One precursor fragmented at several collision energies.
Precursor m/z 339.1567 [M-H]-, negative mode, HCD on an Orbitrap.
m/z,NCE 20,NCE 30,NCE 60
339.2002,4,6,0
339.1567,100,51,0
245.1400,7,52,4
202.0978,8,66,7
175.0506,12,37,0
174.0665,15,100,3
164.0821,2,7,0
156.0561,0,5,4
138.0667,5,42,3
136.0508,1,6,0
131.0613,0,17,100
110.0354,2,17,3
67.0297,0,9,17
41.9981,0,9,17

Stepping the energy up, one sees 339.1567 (C17H19N6O2-) lose its lead to 131.0613 (C8H7N2-).
Fragments: 245.1400 C13H17N4O-, 202.0978 C11H12N3O-, 174.0665 C9H8N3O-, 138.0667 C6H8N3O-, 131.0613 C8H7N2-, 110.0354 C4H4N3O-, 67.0297 C3H3N2-, 41.9981 CNO-
Formula: C17H20N6O2
Smiles: CCN(CCNC(=O)c1ccn[nH]1)C(=O)c1cc(C)cc2cn[nH]c12
